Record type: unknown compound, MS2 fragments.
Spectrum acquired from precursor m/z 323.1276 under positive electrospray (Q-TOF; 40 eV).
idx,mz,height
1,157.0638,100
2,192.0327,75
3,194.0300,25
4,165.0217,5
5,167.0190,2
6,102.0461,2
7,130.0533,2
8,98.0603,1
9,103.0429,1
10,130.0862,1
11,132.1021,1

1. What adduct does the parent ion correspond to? [M+H]+
2. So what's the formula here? C15H19ClN4O2
3. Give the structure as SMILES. COC1CC(CO)N(Cc2ccc(Cl)cc2-n2cncn2)C1
